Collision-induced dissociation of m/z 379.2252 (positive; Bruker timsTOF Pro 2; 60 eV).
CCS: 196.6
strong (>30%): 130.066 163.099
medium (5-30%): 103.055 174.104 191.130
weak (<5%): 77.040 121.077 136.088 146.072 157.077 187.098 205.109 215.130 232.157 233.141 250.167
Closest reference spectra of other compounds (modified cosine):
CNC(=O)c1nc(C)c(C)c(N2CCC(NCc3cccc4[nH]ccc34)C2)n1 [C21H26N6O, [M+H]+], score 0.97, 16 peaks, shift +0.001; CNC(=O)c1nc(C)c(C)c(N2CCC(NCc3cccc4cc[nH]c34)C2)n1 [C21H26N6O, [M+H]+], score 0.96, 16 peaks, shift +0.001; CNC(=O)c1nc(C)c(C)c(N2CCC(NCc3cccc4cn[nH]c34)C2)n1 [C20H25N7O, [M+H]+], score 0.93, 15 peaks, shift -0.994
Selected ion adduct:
[M+H]+
Formula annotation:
C21H26N6O
Fingerprint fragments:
77.040 = phenyl
Please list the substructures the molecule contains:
amide, secondary amine, benzene ring, indole, pyrrolidine, pyrimidine
Proposed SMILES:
CNC(=O)c1nc(C)c(C)c(N2CCC(NCc3ccc4[nH]ccc4c3)C2)n1
